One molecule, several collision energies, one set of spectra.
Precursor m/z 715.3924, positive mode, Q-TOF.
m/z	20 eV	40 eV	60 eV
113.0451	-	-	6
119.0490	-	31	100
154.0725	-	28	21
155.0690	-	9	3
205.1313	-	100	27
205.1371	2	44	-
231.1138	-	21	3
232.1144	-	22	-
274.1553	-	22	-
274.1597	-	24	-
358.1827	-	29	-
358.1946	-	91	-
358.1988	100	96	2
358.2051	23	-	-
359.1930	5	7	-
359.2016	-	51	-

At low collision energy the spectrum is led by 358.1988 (C17H24N7O2+); at high energy, 119.0490 (C8H7O+) takes over.
Adduct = [2M+H]+
Fragments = 358.1988 C17H24N7O2+, 274.1553 C15H20N3O2+, 231.1138 C13H15N2O2+, 154.0725 C5H8N5O+, 119.0490 C8H7O+
Formula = C17H23N7O2
Smiles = Cc1ccc(C(=O)N2CCN(C(=O)NC(C)c3nnnn3C)CC2)cc1
